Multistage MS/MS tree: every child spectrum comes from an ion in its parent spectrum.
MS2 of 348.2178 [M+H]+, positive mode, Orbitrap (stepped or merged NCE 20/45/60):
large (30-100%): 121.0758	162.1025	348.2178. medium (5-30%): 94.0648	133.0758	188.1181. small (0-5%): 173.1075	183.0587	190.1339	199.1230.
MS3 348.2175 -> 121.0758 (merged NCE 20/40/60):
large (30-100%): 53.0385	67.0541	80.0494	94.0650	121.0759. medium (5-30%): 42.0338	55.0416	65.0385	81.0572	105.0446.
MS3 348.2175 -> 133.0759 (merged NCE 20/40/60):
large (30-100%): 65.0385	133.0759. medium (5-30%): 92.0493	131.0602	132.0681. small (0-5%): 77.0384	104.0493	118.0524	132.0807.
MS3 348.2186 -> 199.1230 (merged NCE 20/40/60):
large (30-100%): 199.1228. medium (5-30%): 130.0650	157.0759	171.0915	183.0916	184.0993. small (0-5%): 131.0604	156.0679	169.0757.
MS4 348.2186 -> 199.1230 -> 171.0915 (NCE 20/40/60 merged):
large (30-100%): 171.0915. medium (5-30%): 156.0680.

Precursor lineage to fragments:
C21H26N5+ -(C14H17N3)-> C7H9N2+
C21H26N5+ -(C13H17N3)-> C8H9N2+
C21H26N5+ -(C8H11N3)-> C13H15N2+ -(C2H4)-> C11H11N2+
Formula	C21H25N5
Smiles	Cc1nc2c(c(N3CC(n4c(C(C)C)nc5ccccc54)C3)n1)CCC2
